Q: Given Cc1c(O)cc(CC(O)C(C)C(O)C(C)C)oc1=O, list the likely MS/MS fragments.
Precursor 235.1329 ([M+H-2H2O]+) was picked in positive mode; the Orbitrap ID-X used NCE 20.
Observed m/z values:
<peak mz="95.0853" i="66"/> (C7H11+) | <peak mz="109.1010" i="47"/> (C8H13+) | <peak mz="125.0232" i="100"/> (C6H5O3+) | <peak mz="179.0703" i="43"/> (C10H11O3+) | <peak mz="197.1178" i="34"/> (C11H17O3+) | <peak mz="235.1326" i="53"/> (C14H19O3+)
